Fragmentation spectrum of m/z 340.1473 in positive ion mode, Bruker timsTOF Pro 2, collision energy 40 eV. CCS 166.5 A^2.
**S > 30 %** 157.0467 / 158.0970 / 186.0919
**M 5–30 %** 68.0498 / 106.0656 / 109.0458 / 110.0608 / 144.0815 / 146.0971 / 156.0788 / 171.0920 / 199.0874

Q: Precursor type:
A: [M+H]+
Q: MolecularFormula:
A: C16H19F2N3O3
Q: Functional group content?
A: urea; benzene ring
Q: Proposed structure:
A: Cc1noc(C)c1CN(C)C(=O)NCc1cccc(OC(F)F)c1
